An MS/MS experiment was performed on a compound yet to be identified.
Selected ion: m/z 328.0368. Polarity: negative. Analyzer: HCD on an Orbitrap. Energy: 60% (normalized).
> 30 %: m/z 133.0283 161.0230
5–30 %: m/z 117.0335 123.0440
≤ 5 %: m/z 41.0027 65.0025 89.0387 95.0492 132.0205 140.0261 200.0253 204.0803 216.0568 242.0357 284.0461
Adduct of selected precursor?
[M-H]-
Which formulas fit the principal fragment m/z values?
284.0461 C16H11ClNO2-, 161.0230 C9H5O3-, 140.0261 C7H7ClN-, 133.0283 C8H5O2-, 117.0335 C8H5O-, 89.0387 C7H5-
Label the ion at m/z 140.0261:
C7H7ClN-
Composition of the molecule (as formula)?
C17H12ClNO4
What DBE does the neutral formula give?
12
Does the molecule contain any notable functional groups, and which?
amide, phenol, benzene ring, aryl chloride
2D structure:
Cc1ccc(Cl)cc1NC(=O)c1cc2ccc(O)cc2oc1=O
